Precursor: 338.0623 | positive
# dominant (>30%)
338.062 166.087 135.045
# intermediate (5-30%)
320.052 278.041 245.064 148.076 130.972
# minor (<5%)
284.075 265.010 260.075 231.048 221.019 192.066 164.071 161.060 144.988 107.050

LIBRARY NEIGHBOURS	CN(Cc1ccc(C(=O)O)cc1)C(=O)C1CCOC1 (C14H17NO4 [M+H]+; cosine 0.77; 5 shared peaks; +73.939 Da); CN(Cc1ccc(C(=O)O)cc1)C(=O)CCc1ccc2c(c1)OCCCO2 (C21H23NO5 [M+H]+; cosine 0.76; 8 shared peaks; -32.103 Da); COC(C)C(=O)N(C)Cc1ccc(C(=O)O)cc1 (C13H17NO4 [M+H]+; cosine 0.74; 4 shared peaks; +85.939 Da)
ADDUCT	[M+H]+
FORMULA	C16H16ClNO3S
NEUTRAL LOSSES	H2O (water) to 320.052
RDBE	9
SMILES	CN(Cc1ccc(C(=O)O)cc1)C(=O)CCc1ccc(Cl)s1
INSTRUMENT	Bruker timsTOF Pro 2
COLLISION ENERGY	20 eV
CCS	180.6
